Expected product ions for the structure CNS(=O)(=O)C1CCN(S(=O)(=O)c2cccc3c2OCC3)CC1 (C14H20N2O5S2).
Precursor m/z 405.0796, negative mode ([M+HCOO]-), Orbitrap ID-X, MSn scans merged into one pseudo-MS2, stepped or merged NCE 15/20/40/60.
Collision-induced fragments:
44.9977 | 16%
63.9622 | 27% [O2S-]
64.9700 | 30% [HO2S-]
93.9967 | 63% [CH4NO2S-]
119.0502 | 11% [C8H7O-]
183.0120 | 12% [C8H7O3S-]
264.0699 | 17% [C13H14NO3S-]
359.0738 | 100% [C14H19N2O5S2-]
